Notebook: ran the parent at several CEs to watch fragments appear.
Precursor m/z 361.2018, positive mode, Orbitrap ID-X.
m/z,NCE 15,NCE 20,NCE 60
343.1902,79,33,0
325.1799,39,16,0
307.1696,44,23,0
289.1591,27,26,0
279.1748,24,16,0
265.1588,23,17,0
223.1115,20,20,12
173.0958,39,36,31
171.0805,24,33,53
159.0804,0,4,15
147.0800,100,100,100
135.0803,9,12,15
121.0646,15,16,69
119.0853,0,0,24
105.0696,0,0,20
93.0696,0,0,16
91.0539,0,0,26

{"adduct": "[M+H]+", "fragments": "343.1902 C21H27O4+; 325.1799 C21H25O3+; 307.1696 C21H23O2+; 289.1591 C21H21O+; 279.1748 C20H23O+; 265.1588 C19H21O+; 223.1115 C16H15O+; 173.0958 C12H13O+", "formula": "C21H28O5", "class": "Hydroxysteroids", "smiles": "CC12C=CC(=O)C=C1CCC1C2C(O)CC2(C)C1CCC2(O)C(=O)CO", "name": "prednisolone"}
